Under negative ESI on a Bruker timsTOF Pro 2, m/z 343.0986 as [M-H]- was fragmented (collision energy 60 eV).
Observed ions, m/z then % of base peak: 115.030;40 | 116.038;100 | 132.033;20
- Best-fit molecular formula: C15H16N6O2S
- What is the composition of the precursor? C15H15N6O2S-
- Which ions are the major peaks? 116.038 C7H4N2-; 115.030 C7H3N2-
- What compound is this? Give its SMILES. O=S(=O)(c1c[nH]c2ncccc12)N1CCn2c(nnc2C2CC2)C1
- What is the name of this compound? 3-cyclopropyl-7-{1H-pyrrolo[2,3-b]pyridine-3-sulfonyl}-5H,6H,7H,8H-[1,2,4]triazolo[4,3-a]pyrazine
